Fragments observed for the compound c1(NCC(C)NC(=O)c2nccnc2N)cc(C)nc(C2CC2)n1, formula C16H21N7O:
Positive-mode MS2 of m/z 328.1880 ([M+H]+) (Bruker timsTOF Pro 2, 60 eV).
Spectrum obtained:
121.052: 100 C5H5N4+; 94.041: 63 C4H4N3+;
150.103: 27 C8H12N3+; 83.061: 17 C4H7N2+;
133.077: 17 C8H9N2+; 67.030: 11;
148.088: 10 C8H10N3+; 190.134: 9 C11H16N3+;
163.117: 7; 68.050: 6 C4H6N+;
106.066: 4; 123.093: 4;
233.140: 3 C12H17N4O+; 82.066: 3;
162.104: 3 C9H12N3+; 93.058: 2;
122.036: 2 C5H4N3O+
